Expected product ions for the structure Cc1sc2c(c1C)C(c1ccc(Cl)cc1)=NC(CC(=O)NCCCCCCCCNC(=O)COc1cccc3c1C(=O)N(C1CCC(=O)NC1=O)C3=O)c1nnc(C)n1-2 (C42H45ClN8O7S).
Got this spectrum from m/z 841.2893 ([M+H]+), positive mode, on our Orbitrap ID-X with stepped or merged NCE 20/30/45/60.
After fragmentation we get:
204.0589	6 <C10H10N3S+>
218.0748	25 <C11H12N3S+>
220.0909	6 <C11H14N3S+>
238.0559	27
246.0699	18 <C12H12N3OS+>
273.0250	10
274.0454	7
287.0668	15
289.0569	16
300.0344	6
314.0519	15
340.0674	9
341.0629	100
342.0703	17
355.0761	12
383.0743	41
